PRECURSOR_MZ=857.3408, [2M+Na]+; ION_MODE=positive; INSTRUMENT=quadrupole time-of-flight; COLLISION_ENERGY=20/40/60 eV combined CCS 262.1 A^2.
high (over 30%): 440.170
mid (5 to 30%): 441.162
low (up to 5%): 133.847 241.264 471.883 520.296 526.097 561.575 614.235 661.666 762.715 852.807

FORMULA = C21H22F3N5O
